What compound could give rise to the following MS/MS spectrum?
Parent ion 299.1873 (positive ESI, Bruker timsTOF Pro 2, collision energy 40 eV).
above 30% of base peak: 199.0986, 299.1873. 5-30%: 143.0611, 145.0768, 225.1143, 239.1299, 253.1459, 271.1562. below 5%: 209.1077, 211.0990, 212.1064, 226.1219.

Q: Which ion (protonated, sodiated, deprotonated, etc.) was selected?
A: [M+H]+
Q: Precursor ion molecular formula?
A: C17H23N4O+
Q: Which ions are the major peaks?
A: 271.1562 C15H19N4O+, 253.1459 C15H17N4+, 239.1299 C14H15N4+, 225.1143 C13H13N4+, 199.0986 C11H11N4+, 145.0768 C9H9N2+, 143.0611 C9H7N2+
Q: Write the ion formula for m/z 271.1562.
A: C15H19N4O+
Q: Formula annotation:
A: C17H22N4O
Q: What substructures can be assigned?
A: aniline nitrogen; benzene ring; pyrrolidine; pyrimidine
Q: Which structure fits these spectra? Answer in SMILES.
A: CCOCC1CCN(c2cc(Nc3ccccc3)ncn2)C1
